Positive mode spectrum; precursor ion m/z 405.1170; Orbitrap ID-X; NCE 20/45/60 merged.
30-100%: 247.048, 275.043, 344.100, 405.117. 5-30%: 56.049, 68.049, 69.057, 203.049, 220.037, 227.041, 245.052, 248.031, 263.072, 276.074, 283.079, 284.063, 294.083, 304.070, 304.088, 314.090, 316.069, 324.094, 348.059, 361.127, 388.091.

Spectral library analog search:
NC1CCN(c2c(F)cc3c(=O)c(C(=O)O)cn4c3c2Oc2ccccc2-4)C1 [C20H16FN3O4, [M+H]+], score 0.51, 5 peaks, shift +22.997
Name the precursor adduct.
[M+H]+
Possible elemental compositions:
C19H15F3N4O3 (+0.2 ppm), C14H25ClO11 (+2.9 ppm), C14H19ClF2N8S (-3.2 ppm), C14H18F2N6O4S (+4.7 ppm); 100 CHNOPSFCl formulas within 5 ppm
Formula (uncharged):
C19H15F3N4O3
What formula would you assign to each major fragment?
344.100 C18H13F3N3O+, 324.094 C18H12F2N3O+, 314.090 C17H11F3N3+, 275.043 C14H6F3N2O+, 247.048 C13H6F3N2+
Which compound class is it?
Organoheterocyclic compounds > Diazanaphthalenes > Naphthyridines
Name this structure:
Tosufloxacin
Structure, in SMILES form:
c12cc(F)c(N3CCC(N)C3)nc1n(-c1ccc(F)cc1F)cc(C(=O)O)c2=O
